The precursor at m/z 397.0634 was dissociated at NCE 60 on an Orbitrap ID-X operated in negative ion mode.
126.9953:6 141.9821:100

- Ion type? [M-H]-
- Monoisotopic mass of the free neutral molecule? 398.0703
- Chemical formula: C17H19ClN2O5S
- Annotate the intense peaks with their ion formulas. 126.9953 C6H4ClO-
- What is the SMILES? COCC(C)Oc1ccc(Cl)cc1S(=O)(=O)NC(=O)c1ccnc(C)c1
